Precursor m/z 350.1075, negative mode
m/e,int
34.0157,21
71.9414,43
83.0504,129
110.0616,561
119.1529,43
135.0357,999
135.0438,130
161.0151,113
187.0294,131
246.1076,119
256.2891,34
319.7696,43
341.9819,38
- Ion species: [M+Cl]-
- Formula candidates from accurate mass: C17H18FN3O2 (-0.7 ppm), C18H22NO2P (-2.3 ppm), C14H22ClN3O3 (+9.9 ppm); 35 CHNOPSFCl formulas within 10 ppm
- Assigned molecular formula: C17H18FN3O2
- Which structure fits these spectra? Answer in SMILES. N#Cc1cc(NC(=O)C2CCCN(C(=O)C3CC3)C2)ccc1F
- Can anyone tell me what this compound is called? N-(3-cyano-4-fluorophenyl)-1-cyclopropanecarbonylpiperidine-3-carboxamide
- Instrument: Bruker timsTOF Pro 2
- Which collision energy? 60 eV
- CCS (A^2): 257.9
